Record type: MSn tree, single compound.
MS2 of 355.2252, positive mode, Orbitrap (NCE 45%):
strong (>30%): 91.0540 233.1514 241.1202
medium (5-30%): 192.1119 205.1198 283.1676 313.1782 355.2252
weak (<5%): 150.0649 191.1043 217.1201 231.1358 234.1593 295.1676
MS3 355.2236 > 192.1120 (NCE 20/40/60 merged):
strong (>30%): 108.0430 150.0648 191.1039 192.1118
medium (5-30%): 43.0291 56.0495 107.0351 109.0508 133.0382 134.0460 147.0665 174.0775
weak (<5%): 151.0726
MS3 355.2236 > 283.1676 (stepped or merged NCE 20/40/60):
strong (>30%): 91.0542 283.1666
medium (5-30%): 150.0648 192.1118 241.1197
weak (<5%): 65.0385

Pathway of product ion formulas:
C19H27N6O+ -(C11H15O)-> C8H12N6+
C19H27N6O+ -(C4H8O)-> C15H19N6+
What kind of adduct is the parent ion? [M+H]+. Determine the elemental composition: C19H26N6O. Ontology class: Imidazopyrimidines / Purines and purine derivatives. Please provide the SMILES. CCC(CO)Nc1nc(NCc2ccccc2)c2ncn(C(C)C)c2n1. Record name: roscovitine.
